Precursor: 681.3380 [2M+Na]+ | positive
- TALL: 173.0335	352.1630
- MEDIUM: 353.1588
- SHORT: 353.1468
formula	C18H23N3O3
precursor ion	C36H46N6NaO6+
fragments	352.1630 C18H23N3NaO3+, 173.0335 C9H5N2O2+
rdbe	9
smiles	COc1ccc(CC(C)CNC(=O)Nc2cccn(C)c2=O)cc1
instrument	Bruker timsTOF Pro 2
collision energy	20/40/60 eV combined
ccs	250.9
